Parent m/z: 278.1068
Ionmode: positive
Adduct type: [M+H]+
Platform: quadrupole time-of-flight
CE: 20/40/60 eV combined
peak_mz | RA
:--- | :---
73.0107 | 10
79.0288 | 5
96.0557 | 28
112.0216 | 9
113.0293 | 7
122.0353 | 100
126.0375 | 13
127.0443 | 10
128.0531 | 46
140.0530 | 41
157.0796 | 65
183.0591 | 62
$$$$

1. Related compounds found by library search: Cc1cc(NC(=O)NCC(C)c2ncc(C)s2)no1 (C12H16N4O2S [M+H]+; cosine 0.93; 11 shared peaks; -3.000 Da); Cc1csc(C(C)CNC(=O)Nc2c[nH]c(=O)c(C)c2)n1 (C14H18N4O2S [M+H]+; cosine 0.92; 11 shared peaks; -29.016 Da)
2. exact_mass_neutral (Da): 277.0997
3. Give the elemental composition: C12H15N5OS
4. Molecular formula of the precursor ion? C12H16N5OS+
5. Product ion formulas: 183.0591 C8H11N2OS+; 157.0796 C7H13N2S+; 140.0530 C7H10NS+; 128.0531 C6H10NS+; 127.0443 C6H9NS+; 126.0375 C6H8NS+; 122.0353 C5H4N3O+; 96.0557 C4H6N3+
6. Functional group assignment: urea, thiazole
7. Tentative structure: Cc1cnc(C(C)CNC(=O)Nc2cccnn2)s1
